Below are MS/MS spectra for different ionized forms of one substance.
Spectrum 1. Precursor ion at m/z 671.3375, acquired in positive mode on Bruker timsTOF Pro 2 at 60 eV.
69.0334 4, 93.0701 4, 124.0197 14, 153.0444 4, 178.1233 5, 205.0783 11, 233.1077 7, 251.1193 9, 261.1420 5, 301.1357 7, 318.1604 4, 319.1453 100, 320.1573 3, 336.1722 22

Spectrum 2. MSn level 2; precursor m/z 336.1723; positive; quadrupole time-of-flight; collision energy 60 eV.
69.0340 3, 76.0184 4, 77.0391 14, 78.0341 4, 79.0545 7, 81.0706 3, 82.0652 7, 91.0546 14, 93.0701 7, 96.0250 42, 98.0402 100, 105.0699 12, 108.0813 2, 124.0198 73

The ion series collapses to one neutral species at 335.1651 from 671.3375 as [2M+H]+; 335.1650 from 336.1723 as [M+H]+.
1. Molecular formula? C17H22FN3O3
2. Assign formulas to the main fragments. from the [2M+H]+ precursor, 336.1722 C17H23FN3O3+, 319.1453 C17H20FN2O3+, 251.1193 C13H16FN2O2+, 124.0197 C6H3FNO+, 93.0701 C7H9+
3. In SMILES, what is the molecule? NC(=O)C1CCOC1CC1CCN(C(=O)c2ccncc2F)CC1
